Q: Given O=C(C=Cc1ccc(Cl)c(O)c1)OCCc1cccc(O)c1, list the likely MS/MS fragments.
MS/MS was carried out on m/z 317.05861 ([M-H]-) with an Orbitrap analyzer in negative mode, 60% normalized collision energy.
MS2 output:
# S (above 30% of base peak)
117.03384, 153.01031, 197.00005
# M (5-30%)
44.99761, 89.03893
# W (below 5%)
119.04939
